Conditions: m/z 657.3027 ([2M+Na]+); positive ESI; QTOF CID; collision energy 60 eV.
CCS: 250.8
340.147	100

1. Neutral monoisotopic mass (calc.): 317.1562
2. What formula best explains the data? C17H23N3OS
3. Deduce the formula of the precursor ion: C34H46N6NaO2S2+
